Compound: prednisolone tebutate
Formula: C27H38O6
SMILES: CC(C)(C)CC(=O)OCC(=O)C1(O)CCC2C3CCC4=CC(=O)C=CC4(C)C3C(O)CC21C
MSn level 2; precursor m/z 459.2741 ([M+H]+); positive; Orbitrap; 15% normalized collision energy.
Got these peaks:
strong (>30%): 441.264 325.180 307.169 289.158 147.080 99.080
medium (5-30%): 279.174 57.070
